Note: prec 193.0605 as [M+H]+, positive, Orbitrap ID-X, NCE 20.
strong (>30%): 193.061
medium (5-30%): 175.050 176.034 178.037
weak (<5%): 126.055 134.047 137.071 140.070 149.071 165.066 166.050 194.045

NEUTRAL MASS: 192.0535
PRECURSOR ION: C9H9N2O3+
FRAGMENTS: 178.037 C8H6N2O3+; 176.034 C9H6NO3+; 175.050 C9H7N2O2+; 149.071 C8H9N2O+
NEUTRAL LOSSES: CH3 (a methyl radical) to 178.037; H3N (ammonia) to 176.034; H2O (water) to 175.050; CO2 (carbon dioxide) to 149.071
FORMULA: C9H8N2O3
RDBE: 7
GROUPS: carboxylic acid; methoxy; pyridine; pyrazole
SMILES: COc1cccc2c(C(=O)O)cnn12
